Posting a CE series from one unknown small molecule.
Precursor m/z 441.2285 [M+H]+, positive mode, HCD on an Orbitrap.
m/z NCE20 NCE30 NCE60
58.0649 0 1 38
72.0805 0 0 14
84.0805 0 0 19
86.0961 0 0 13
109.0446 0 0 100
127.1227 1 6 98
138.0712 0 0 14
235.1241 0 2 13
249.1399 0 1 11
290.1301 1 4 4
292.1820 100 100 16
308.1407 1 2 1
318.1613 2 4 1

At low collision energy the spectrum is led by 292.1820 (C16H23FN3O+); at high energy, 109.0446 (C7H6F+) takes over.
1. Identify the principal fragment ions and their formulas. 292.1820 C16H23FN3O+; 249.1399 C14H18FN2O+; 235.1241 C13H16FN2O+; 138.0712 C8H9FN+; 127.1227 C7H15N2+; 109.0446 C7H6F+; 86.0961 C5H12N+; 84.0805 C5H10N+
2. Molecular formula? C24H29FN4O3
3. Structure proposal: COc1ccc(NC(=O)N2CCCN(C3CCN(Cc4ccc(F)cc4)C3=O)CC2)cc1
4. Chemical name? 4-{1-[(4-FLUOROPHENYL)METHYL]-2-OXOPYRROLIDIN-3-YL}-N-(4-METHOXYPHENYL)-1,4-DIAZEPANE-1-CARBOXAMIDE
